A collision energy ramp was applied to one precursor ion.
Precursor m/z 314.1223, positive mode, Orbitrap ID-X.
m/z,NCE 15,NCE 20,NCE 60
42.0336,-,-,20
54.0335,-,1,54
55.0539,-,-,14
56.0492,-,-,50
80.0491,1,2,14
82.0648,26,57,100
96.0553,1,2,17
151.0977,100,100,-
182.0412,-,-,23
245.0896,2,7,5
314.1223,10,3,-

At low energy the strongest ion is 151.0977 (C7H11N4+), but at high energy 82.0648 (C5H8N+) outgrows it.
Question: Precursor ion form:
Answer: [M+H]+
Question: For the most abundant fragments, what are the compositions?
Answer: 182.0412 C9H6F2NO+, 151.0977 C7H11N4+, 96.0553 C4H6N3+, 82.0648 C5H8N+, 80.0491 C5H6N+, 56.0492 C3H6N+, 55.0539 C4H7+, 54.0335 C3H4N+
Question: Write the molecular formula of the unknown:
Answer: C13H14F3N5O
Question: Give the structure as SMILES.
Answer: FC(F)(F)c1cc(OC2CN(CCn3nccn3)C2)ccn1
